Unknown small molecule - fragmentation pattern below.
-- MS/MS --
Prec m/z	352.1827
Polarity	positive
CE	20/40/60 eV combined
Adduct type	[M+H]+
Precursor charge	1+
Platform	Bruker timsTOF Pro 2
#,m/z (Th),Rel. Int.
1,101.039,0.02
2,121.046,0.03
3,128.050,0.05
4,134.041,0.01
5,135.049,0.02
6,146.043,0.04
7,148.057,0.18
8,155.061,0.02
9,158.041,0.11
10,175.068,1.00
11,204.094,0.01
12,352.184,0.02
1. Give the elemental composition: C21H22FN3O
2. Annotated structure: C1(CNCc2c[nH]nc2-c2ccccc2F)CCOC1c1ccccc1
